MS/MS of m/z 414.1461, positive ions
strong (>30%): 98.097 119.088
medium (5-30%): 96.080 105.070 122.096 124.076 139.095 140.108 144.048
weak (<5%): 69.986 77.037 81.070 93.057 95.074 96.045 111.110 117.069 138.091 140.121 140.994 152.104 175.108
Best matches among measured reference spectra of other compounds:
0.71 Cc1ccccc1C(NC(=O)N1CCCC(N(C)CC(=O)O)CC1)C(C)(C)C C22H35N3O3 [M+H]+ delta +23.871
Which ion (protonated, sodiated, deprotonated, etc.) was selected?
[M+Na]+
Monoisotopic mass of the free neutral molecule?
391.1566
Formula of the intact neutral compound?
C19H25N3O4S
Annotated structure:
CCCS(=O)(=O)CC(=O)N1CCCCCC1c1noc(-c2ccccc2)n1
MS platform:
Bruker timsTOF Pro 2
Which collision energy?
60 eV
CCS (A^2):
197.6
